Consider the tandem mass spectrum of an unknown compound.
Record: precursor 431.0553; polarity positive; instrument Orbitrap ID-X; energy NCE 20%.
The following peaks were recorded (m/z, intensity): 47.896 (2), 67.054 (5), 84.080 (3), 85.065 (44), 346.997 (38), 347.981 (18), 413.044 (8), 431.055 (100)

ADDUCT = [M+H]+
NEUTRAL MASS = 430.0478
PRECURSOR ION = C17H15ClF3N4O2S+
FRAGMENTS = 413.044 C17H13ClF3N4OS+; 346.997 C12H7ClF3N4OS+; 85.065 C5H9O+
NEUTRAL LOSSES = H2O (water) to 413.044
FORMULA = C17H14ClF3N4O2S
RDBE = 11
GROUPS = amide; thiophene; pyrazole; pyrimidine; trifluoromethyl; aryl chloride
SMILES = O=C(NCC1CCCO1)c1nn2c(C(F)(F)F)cc(-c3cccs3)nc2c1Cl
